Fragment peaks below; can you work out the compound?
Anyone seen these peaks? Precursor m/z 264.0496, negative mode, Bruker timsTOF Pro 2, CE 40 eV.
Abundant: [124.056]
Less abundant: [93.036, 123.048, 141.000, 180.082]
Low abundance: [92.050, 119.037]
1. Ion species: [M-H]-
2. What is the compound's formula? C13H12FNO2S
3. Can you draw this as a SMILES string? Cc1ccc(NS(=O)(=O)c2ccccc2)c(F)c1
